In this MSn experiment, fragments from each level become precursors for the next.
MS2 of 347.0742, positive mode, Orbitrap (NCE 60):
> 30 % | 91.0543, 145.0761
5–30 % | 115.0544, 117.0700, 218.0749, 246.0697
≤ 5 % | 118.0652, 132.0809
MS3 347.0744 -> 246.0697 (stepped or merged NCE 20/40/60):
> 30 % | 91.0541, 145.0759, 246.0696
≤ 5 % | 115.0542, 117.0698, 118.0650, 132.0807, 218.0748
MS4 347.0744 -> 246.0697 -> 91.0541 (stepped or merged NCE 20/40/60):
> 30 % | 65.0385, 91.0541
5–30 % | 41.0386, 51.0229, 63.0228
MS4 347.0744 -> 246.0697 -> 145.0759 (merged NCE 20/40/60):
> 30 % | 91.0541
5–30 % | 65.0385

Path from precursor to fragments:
C14H15N6OS2+ -(C2H3N3S)-> C12H12N3OS+ -(C5H5N3OS)-> C7H7+
ADDUCT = [M+H]+
FORMULA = C14H14N6OS2
NAME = 2-[(5-benzyl-4-methyl-4H-1,2,4-triazol-3-yl)sulfanyl]-N-(1,3,4-thiadiazol-2-yl)acetamide
SMILES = Cn1c(Cc2ccccc2)nnc1SCC(=O)Nc1nncs1
